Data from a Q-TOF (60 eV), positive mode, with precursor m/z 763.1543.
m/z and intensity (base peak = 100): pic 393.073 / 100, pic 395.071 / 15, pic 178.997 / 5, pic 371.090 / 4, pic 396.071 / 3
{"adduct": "[2M+Na]+", "formula": "C16H19FN2O3S2", "smiles": "CS(=O)(=O)NCC1CCCN(C(=O)c2cc3cc(F)ccc3s2)C1"}
